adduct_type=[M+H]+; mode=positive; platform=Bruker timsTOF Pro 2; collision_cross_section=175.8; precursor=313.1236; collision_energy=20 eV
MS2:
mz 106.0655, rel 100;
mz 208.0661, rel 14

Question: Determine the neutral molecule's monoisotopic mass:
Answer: 312.1157
Question: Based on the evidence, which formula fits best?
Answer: C15H16N6S
Question: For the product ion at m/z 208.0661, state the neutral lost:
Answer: C7H7N
Question: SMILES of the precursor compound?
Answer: CCn1c(SCCc2ccncc2)nnc1-c1cnccn1
